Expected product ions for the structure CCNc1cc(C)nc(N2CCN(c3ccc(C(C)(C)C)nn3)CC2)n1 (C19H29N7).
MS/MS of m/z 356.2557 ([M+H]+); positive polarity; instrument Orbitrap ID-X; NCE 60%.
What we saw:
205.145|25 "C11H17N4+" / 204.149|17 "C12H18N3+" / 189.126|5 "C11H15N3+" / 179.129|84 "C9H15N4+" / 178.134|100 "C10H16N3+" / 163.110|38 "C9H13N3+" / 151.097|7 "C7H11N4+" / 148.087|8 "C8H10N3+"
